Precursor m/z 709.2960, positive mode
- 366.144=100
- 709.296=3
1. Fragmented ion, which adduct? [2M+Na]+
2. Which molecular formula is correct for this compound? C18H21N3O4
3. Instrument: Bruker timsTOF Pro 2
4. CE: 20/40/60 eV combined
5. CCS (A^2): 255.2
